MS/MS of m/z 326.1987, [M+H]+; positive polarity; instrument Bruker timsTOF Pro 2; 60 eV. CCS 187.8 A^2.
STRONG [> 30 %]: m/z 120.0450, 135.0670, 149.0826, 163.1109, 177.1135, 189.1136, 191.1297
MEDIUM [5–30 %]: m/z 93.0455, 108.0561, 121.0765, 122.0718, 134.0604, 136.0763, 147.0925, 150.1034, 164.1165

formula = C18H23N5O
smiles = n1cnc(N2CCCC2)cc1N1CCN(c2ccc(O)cc2)CC1
